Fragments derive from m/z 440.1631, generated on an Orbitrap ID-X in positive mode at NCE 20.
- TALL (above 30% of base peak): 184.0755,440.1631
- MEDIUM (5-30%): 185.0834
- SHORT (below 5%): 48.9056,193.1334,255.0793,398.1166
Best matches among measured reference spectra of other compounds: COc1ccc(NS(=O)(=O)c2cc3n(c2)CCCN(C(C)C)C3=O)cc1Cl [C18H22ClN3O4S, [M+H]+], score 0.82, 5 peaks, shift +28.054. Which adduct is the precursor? [M+H]+. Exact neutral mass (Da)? 439.1566. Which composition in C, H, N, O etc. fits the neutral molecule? C23H25N3O4S. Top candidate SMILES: CC(C)N1CCCn2cc(S(=O)(=O)Nc3ccc(Oc4ccccc4)cc3)cc2C1=O. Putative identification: 1-OXO-N-(4-PHENOXYPHENYL)-2-(PROPAN-2-YL)-1H,2H,3H,4H,5H-PYRROLO[1,2-A][1,4]DIAZEPINE-8-SULFONAMIDE.
